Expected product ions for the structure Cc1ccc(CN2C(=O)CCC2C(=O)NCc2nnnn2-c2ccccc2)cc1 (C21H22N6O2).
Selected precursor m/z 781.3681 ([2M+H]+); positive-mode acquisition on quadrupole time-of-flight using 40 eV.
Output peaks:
+++ (>30%): 105.0705 [C8H9+] / 391.1888 [C21H23N6O2+]. ++ (5-30%): 188.1079 [C12H14NO+] / 299.1263 [C14H15N6O2+].
CCS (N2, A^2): 281.4
